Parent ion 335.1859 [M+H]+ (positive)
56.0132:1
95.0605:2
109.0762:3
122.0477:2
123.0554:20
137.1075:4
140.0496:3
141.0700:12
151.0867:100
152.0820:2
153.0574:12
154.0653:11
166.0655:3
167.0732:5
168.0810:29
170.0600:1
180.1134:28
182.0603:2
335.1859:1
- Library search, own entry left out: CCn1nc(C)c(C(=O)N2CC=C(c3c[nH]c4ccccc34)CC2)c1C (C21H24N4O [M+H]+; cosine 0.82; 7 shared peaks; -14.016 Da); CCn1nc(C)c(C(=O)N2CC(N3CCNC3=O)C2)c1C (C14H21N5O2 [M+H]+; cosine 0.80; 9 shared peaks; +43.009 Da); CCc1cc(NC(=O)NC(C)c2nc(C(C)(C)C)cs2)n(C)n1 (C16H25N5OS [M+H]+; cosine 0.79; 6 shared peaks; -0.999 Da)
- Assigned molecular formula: C20H22N4O
- Which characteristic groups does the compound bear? amide, nitrile, benzene ring, pyrazole
- SMILES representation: CCn1nc(C)c(C(=O)N2CC=C(c3ccc(C#N)cc3)CC2)c1C
- Can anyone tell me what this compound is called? 4-[1-(1-ethyl-3,5-dimethyl-1H-pyrazole-4-carbonyl)-1,2,3,6-tetrahydropyridin-4-yl]benzonitrile
- Instrument: Orbitrap ID-X
- Energy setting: NCE 45
